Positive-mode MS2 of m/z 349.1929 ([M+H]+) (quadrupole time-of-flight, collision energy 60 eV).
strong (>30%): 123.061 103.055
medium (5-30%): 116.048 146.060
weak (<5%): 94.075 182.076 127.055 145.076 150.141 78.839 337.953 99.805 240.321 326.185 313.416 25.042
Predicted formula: C19H25FN2O3. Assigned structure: O=C1C(O)CCCCN1CC(=O)N(CCc1cccc(F)c1)C1CC1. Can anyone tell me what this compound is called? N-cyclopropyl-N-[2-(3-fluorophenyl)ethyl]-2-(3-hydroxy-2-oxoazepan-1-yl)acetamide.
